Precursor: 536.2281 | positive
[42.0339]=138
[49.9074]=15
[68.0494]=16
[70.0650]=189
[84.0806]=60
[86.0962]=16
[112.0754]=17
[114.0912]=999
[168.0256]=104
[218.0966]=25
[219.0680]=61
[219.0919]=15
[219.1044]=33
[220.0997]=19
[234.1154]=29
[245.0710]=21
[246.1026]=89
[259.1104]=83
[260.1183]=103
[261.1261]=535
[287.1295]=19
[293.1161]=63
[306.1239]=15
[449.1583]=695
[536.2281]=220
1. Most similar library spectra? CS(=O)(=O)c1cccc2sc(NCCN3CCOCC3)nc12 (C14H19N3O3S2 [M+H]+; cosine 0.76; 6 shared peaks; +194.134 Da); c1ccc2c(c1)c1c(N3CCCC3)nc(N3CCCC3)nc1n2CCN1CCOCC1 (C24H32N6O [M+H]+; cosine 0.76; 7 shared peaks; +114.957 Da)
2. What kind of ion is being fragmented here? [M+H]+
3. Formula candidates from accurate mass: C29H31F2N5OS (-1.7 ppm), C16H36ClFN9O6P (+1.8 ppm), C29H28F3N5O2 (+2.5 ppm), C17H36Cl2F5N7O2 (-3.6 ppm), C17H37ClF2N9O2PS (+4.3 ppm); 167 CHNOPSFCl formulas within 5 ppm
4. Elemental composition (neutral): C29H28F3N5O2
5. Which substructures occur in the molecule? amide; tertiary amine; benzene ring; morpholine; pyrimidine; trifluoromethyl
6. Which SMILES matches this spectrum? Cc1ccc(C(=O)Nc2cccc(C(F)(F)F)c2)cc1-c1ccc2nc(NCCN3CCOCC3)ncc2c1
7. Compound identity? AMG-47a
8. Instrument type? Orbitrap ID-X, MSn scans merged into one pseudo-MS2
9. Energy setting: stepped or merged NCE 20/40/45/60
